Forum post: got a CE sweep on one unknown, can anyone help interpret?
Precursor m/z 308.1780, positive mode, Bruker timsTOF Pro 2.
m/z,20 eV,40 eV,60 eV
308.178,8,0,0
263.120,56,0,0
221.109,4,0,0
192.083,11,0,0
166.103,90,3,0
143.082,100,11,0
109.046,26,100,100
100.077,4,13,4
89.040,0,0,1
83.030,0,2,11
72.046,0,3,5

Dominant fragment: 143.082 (C6H11N2O2+) at low energy, 109.046 (C7H6F+) at high energy.
adduct	[M+H]+
fragments	263.120 C14H16FN2O2+; 192.083 C11H11FNO+; 166.103 C10H13FN+; 143.082 C6H11N2O2+; 109.046 C7H6F+; 100.077 C5H10NO+
formula	C16H22FN3O2
smiles	CN(C)C(=O)CCNC(=O)N(Cc1ccccc1F)C1CC1
